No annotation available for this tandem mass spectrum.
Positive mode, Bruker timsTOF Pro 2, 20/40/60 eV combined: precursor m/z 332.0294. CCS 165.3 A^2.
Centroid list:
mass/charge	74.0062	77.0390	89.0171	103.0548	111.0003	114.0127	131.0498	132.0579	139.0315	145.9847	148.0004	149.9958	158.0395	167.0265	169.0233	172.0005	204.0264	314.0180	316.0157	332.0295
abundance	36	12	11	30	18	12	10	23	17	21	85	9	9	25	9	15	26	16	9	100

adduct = [M+H]+
precursor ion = C12H15ClN3O2S2+
fragments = 314.0180 C12H13ClN3OS2+, 204.0264 C6H10N3OS2+, 167.0265 C9H8ClO+, 148.0004 C3H6N3S2+, 145.9847 C3H4N3S2+, 139.0315 C8H8Cl+, 111.0003 C6H4Cl+, 103.0548 C8H7+
neutral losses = H2O (water) to 314.0180
formula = C12H14ClN3O2S2
smiles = S(CC(O)COc1ccc(Cl)cc1)c1nnc(NC)s1
name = 1-(4-chlorophenoxy)-3-{[5-(methylamino)-1,3,4-thiadiazol-2-yl]sulfanyl}propan-2-ol
